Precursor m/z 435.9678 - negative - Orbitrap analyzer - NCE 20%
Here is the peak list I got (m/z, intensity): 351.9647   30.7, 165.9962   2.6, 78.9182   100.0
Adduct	[M-H]-
Formula	C18H16BrNO3S2
Fragments	351.9647 C14H11BrNO3S-, 78.9182 Br-
Rdbe	11
Smiles	COc1ccc(Br)c(C(=O)NCC(O)(c2ccsc2)c2cccs2)c1
